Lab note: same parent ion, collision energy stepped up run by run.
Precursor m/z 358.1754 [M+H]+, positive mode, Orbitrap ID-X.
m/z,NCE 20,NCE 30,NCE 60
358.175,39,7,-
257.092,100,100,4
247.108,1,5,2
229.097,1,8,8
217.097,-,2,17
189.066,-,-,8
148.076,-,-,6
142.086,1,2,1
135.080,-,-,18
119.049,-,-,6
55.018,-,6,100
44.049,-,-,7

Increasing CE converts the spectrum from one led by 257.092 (C14H13N2O3+) to one led by 55.018 (C3H3O+).
Formula: C19H23N3O4
Smiles: CCOc1ccc(-c2cc(=O)n(CC(=O)NCC3CCCO3)cn2)cc1
